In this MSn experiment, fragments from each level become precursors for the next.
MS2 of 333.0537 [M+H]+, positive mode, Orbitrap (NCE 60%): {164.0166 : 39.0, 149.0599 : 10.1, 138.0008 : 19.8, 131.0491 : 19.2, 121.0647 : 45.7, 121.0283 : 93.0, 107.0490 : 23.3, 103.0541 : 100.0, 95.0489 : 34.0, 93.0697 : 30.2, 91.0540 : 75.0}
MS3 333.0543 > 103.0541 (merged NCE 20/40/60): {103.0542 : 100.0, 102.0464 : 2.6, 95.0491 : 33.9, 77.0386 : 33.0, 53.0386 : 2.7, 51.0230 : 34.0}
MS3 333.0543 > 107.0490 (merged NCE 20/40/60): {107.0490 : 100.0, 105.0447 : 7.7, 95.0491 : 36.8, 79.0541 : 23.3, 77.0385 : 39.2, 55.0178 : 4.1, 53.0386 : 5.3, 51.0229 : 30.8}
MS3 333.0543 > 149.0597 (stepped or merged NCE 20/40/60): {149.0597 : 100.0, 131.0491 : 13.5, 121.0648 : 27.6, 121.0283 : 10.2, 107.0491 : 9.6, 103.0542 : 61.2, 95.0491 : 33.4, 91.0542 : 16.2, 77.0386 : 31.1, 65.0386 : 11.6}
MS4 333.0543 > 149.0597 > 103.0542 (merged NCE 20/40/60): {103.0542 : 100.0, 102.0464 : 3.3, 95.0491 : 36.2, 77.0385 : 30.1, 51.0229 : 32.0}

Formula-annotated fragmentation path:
C15H13N2O5S+ -(C7H6N2O5S)-> C8H7+
C15H13N2O5S+ -(C8H6N2O4S)-> C7H7O+
C15H13N2O5S+ -(C6H4N2O3S)-> C9H9O2+ -(CH2O2)-> C8H7+
formula: C15H12N2O5S
class: Organoheterocyclic compounds > Benzodioxanes > Benzo-1,4-dioxanes
smiles: O=c1c2sccc2n(CC2COc3ccccc3O2)c(=O)n1O
